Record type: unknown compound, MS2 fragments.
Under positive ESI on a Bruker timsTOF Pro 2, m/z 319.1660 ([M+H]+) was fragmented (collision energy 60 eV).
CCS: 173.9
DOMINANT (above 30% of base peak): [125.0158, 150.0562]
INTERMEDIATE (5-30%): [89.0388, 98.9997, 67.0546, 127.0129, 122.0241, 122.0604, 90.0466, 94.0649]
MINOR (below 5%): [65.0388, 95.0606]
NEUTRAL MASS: 318.1580
PRECURSOR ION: C17H23N2O4+
FRAGMENTS: 150.0562 C8H8NO2+; 125.0158 C8HN2+; 89.0388 C7H5+
FORMULA: C17H22N2O4
RDBE: 8
GROUPS: carboxylic acid, amide
SMILES: C12CCC(CN(C(=O)c3coc(C4CCC4)n3)C1)C(C(=O)O)C2
